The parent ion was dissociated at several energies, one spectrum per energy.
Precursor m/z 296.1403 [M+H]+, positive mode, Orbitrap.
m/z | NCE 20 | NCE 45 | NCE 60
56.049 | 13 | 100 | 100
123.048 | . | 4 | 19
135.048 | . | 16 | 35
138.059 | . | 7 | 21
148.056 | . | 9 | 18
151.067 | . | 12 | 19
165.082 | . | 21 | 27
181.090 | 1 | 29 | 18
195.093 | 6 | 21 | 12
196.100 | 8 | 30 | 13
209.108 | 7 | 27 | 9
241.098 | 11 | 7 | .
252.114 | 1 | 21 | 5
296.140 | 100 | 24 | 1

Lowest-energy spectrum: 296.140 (C14H19FN3O3+) on top. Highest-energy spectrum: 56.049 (C3H6N+) on top.
FRAGMENTS: 252.114 C12H15FN3O2+, 241.098 C11H14FN2O3+, 209.108 C11H14FN2O+, 196.100 C10H13FN2O+, 195.093 C10H12FN2O+, 181.090 C10H12FNO+, 165.082 C9H10FN2+, 151.067 C8H8FN2+
FORMULA: C14H18FN3O3
SMILES: N1(c2ccc(N3CCOCC3)c(F)c2)CC(CN)OC1=O
